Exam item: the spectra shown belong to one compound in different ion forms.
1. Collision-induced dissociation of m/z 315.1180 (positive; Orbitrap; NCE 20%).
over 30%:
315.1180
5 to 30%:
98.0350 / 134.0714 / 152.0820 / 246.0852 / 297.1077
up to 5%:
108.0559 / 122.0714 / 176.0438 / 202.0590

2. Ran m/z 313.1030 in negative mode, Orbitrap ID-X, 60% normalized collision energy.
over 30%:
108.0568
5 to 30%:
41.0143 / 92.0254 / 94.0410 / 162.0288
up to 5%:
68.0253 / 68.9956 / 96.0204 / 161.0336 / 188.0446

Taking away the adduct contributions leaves 314.1107 from 315.1180 as [M+H]+; 314.1103 from 313.1030 as [M-H]-.
Question: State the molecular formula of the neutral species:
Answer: C12H13F3N6O
Question: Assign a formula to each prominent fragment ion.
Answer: from the [M-H]- precursor, 162.0288 C5H3F3N3-; 108.0568 C5H6N3-; 94.0410 C4H4N3-; 92.0254 C4H2N3-; 68.0253 C2H2N3-
Question: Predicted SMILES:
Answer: FC(F)(F)c1ccnc(NCC2CCC(c3ncn[nH]3)O2)n1
Question: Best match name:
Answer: N-{[(2R,5S)-5-(1H-1,2,4-triazol-5-yl)oxolan-2-yl]methyl}-4-(trifluoromethyl)pyrimidin-2-amine
